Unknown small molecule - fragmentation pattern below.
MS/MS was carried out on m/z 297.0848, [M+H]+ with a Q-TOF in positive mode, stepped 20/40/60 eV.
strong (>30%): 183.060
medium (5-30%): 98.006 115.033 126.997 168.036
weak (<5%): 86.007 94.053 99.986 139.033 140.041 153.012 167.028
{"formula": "C12H16N4OS2", "smiles": "CC(C)(C)c1cnc(NC(=O)NCc2nccs2)s1", "name": "3-(5-tert-butyl-1,3-thiazol-2-yl)-1-[(1,3-thiazol-2-yl)methyl]urea"}
